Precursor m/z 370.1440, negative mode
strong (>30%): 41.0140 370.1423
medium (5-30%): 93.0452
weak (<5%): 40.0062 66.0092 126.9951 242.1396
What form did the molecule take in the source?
[M-H]-
Candidate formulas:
C19H22ClN5O (0.0 ppm), C15H23FN5O3P (-2.6 ppm), C20H17N7O (+4.9 ppm), C18H27Cl2N3O (-5.0 ppm); 41 CHNOPSFCl formulas within 5 ppm
What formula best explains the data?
C19H22ClN5O
Which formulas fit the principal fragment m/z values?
93.0452 C5H5N2-; 66.0092 C2N3-; 41.0140 CHN2-
Any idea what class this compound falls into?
Benzenoids / Phenol ethers
Compound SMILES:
N#CNC(=NCCCCCCOc1ccc(Cl)cc1)Nc1ccncc1
MS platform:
Orbitrap ID-X
Energy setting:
NCE 20
